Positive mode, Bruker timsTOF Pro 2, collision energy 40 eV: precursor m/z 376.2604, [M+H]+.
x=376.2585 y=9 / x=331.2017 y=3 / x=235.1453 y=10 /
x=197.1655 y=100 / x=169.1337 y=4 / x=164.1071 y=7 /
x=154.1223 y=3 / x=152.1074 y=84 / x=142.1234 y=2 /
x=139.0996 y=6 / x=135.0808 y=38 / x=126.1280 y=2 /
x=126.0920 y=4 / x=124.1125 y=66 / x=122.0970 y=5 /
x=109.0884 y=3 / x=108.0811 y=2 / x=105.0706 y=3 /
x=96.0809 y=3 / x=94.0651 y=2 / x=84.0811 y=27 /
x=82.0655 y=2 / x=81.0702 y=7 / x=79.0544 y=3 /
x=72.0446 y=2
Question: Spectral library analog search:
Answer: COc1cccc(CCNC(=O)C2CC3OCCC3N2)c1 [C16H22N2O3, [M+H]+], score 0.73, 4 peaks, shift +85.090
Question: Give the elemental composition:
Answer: C21H33N3O3
Question: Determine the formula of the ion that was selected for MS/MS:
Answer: C21H34N3O3+
Question: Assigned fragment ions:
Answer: 197.1655 C11H21N2O+; 152.1074 C9H14NO+; 135.0808 C9H11O+; 124.1125 C8H14N+; 84.0811 C5H10N+
Question: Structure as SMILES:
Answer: COc1ccccc1CCNC(=O)CN1CCOC2CC(N(C)C)CCC21
